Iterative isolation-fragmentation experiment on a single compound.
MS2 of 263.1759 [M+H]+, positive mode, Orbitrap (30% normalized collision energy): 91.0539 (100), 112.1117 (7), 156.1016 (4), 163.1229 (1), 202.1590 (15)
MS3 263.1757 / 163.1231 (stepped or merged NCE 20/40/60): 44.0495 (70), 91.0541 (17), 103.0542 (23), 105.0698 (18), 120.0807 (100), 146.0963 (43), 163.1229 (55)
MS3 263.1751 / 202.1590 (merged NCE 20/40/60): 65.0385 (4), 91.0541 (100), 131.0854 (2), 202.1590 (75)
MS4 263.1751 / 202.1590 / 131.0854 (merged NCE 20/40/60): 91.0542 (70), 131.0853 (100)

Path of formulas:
C15H23N2O2+, minus C5H8O2 gives C10H15N2+
C15H23N2O2+, minus CH3NO2 gives C14H20N+
formula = C15H22N2O2
smiles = CC1(C)CC(N)CN(C(=O)OCc2ccccc2)C1
